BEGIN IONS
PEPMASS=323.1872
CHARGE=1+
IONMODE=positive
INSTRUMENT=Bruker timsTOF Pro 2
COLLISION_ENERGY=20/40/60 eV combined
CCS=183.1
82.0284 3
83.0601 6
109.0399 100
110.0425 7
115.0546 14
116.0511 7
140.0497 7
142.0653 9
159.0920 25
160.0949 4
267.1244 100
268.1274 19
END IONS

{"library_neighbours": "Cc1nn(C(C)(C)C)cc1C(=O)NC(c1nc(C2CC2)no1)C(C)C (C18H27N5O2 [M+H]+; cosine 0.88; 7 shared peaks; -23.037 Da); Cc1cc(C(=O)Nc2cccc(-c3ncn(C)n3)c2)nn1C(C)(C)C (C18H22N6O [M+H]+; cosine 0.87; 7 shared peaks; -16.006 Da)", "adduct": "[M+H]+", "neutral_mass": "322.1794", "candidate_formulas": "C19H22N4O (+1.7 ppm), C9H20F2N10O (+3.0 ppm), C17H27N2O2P (-3.4 ppm), C15H30O5S (-4.6 ppm), C17H32Cl2O (-9.6 ppm); 25 CHNOPSFCl formulas within 10 ppm", "formula": "C19H22N4O", "precursor_ion": "C19H23N4O+", "fragments": "267.1244 C15H15N4O+, 159.0920 C10H11N2+, 142.0653 C10H8N+, 140.0497 C10H6N+, 116.0511 C8H6N+, 115.0546 C9H7+, 109.0399 C5H5N2O+, 83.0601 C4H7N2+", "rdbe": "11", "smiles": "Cc1c(C(=O)NC2(c3cccc(C#N)c3)CC2)cnn1C(C)(C)C"}
